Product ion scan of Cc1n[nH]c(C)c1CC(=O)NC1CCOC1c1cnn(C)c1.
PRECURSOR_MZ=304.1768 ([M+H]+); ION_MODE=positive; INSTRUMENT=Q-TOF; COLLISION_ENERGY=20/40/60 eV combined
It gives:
304.178, 208 C15H22N5O2+
222.125, 181 C11H16N3O2+
168.114, 1000 C8H14N3O+
150.103, 284 C8H12N3+
138.104, 92 C7H12N3+
137.072, 125 C7H9N2O+
109.077, 905 C6H9N2+
